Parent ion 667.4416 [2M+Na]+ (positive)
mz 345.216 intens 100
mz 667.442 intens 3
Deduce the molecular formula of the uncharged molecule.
C18H30N2O3
Instrument:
Bruker timsTOF Pro 2
Which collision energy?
20/40/60 eV combined
CCS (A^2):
255.7
